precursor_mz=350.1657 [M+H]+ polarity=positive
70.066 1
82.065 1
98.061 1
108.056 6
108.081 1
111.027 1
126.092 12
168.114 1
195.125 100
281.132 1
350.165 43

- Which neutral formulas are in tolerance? C16H23N5O2S (+3.4 ppm), C18H21F2N3O2 (-5.0 ppm), C13H21F2N5O4 (+6.5 ppm), C18H24ClN3O2 (+7.8 ppm), C12H27Cl2F2N5 (-7.8 ppm); 50 CHNOPSFCl formulas within 10 ppm
- Neutral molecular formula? C16H23N5O2S
- Suggested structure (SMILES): CC(C(=O)NCCc1cccs1)N1CCOC(Cn2cncn2)C1
- Instrument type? Bruker timsTOF Pro 2
- Which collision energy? 20/40/60 eV combined
- Collision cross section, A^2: 179.3
